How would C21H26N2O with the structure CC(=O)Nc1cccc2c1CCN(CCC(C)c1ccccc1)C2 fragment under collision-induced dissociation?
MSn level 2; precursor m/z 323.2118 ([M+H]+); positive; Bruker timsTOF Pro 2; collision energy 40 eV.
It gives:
- big peaks, 30-100%: 132.081
- mid-size peaks, 5-30%: 91.055, 105.071, 117.058, 120.081, 134.097, 174.092, 323.212
- small peaks, 0-5%: 115.055, 130.066, 133.066, 162.092
CCS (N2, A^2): 173.0
